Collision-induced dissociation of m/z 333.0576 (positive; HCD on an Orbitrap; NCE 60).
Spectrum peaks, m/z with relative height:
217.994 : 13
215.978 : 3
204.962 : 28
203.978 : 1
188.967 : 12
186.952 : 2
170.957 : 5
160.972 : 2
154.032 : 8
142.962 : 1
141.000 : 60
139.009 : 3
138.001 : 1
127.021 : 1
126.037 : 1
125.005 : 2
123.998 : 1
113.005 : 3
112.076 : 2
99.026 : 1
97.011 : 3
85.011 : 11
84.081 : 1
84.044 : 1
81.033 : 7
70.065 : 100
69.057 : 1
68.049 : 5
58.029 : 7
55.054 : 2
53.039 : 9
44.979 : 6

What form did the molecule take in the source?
[M+H]+
Write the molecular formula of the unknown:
C12H16N2O5S2
Precursor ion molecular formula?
C12H17N2O5S2+
Annotate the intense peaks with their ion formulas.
217.994 C7H8NO3S2+, 204.962 C6H5O4S2+, 188.967 C6H5O3S2+, 141.000 C6H5O2S+, 85.011 C4H5S+, 81.033 C5H5O+, 70.065 C4H8N+, 53.039 C4H5+
Hallmark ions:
70.065 = pyrrolinium (proline/pyrrolidine immonium)
Structure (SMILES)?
CNC(=O)C1CCCN1S(=O)(=O)c1c(C)csc1C(=O)O
